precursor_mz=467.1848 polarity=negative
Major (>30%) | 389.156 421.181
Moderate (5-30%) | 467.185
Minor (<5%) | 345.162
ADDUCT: [M+HCOO]-
CANDIDATE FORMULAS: C21H30N2O5S (-2.2 ppm), C24H29F3OS (-6.0 ppm), C18H28F6O4 (-6.1 ppm), C27H31ClS (+7.3 ppm), C19H26F4N2O4 (+8.8 ppm); 153 CHNOPSFCl formulas within 10 ppm
FORMULA: C21H30N2O5S
GROUPS: ester, amide, methoxy, sulfonamide, benzene ring, pyrrolidine
SMILES: COC(=O)C1(NC(=O)CCc2ccc(S(=O)(=O)N3CCCC3)cc2)CCCCC1
INSTRUMENT: Bruker timsTOF Pro 2
COLLISION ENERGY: 20 eV
CCS: 201.2
